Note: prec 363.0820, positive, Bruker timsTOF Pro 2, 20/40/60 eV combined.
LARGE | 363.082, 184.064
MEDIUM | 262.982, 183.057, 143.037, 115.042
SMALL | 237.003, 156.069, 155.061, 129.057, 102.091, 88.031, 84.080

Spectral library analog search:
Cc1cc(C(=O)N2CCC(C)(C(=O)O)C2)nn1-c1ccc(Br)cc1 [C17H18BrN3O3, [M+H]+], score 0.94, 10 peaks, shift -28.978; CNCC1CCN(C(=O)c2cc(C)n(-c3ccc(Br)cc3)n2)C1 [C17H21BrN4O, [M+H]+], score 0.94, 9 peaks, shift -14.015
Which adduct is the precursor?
[M+H]+
Exact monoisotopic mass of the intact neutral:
362.0742
Empirical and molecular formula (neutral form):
C16H19BrN4O
Canonical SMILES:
Cc1cc(C(=O)N2CCC(CN)C2)nn1-c1ccc(Br)cc1
